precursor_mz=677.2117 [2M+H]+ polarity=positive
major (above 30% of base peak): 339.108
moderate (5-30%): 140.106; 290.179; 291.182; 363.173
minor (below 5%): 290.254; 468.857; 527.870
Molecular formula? C17H14N4O4. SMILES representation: O=C(O)c1ccc(C(=O)Nc2cccc(-c3nc(C4CC4)n[nH]3)c2)o1. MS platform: Bruker timsTOF Pro 2. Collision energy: 20 eV. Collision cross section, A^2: 293.9.
